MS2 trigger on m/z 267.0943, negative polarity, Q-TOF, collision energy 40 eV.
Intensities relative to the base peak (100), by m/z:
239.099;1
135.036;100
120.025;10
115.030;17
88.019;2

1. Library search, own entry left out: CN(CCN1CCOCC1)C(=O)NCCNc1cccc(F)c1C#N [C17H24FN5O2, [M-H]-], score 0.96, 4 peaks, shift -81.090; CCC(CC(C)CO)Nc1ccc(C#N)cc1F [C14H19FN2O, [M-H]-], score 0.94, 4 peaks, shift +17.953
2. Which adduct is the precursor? [M-H]-
3. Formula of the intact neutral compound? C16H13FN2O
4. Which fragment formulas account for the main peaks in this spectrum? 135.036 C7H4FN2-, 120.025 C7H3FN-, 115.030 C7H3N2-
5. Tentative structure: c12ccccc1CC(O)C2Nc1cccc(F)c1C#N
6. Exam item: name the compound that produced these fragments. 2-fluoro-6-{[(1R,2S)-2-hydroxy-2,3-dihydro-1H-inden-1-yl]amino}benzonitrile
